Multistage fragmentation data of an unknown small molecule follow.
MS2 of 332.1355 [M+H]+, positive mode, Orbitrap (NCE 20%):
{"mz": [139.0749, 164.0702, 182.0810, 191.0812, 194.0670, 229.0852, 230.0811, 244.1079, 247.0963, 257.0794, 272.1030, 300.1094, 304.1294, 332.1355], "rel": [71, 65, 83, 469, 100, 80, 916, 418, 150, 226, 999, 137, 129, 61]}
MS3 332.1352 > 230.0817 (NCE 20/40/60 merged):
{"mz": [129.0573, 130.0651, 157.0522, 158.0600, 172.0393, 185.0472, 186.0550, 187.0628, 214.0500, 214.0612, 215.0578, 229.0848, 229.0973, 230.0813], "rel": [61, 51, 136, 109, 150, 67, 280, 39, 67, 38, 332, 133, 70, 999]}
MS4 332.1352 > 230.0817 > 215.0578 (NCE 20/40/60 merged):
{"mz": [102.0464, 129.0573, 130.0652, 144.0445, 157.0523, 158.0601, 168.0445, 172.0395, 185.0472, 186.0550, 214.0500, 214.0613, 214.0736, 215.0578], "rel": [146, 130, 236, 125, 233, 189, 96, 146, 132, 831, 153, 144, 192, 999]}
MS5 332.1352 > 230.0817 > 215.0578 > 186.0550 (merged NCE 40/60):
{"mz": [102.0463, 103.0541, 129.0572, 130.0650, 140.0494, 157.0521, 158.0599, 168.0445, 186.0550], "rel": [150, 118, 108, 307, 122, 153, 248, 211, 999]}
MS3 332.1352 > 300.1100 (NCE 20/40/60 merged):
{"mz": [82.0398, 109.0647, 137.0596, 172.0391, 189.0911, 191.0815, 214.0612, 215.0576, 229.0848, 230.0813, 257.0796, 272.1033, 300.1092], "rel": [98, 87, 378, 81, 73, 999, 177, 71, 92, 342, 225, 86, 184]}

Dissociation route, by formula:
C15H18N5O4+ -(C2H6N4O)-> C13H12NO3+ -(CH3)-> C12H9NO3+ -(CHO)-> C11H8NO2+
C15H18N5O4+ -(CH4O)-> C14H14N5O3+
{"formula": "C15H17N5O4", "smiles": "COC(=O)C1=C(C)Nc2nnnn2C1c1ccc(OC)cc1OC"}
